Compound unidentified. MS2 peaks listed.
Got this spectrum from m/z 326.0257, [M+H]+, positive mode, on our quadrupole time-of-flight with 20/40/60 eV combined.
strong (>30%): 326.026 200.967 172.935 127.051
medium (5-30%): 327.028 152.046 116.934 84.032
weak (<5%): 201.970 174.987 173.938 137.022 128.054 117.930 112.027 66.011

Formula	C11H12BrN5O2
Groups	amide, methoxy, pyrazole, pyrimidine, aryl bromide
Smiles	CCn1ncc(Br)c1C(=O)Nc1ncncc1OC
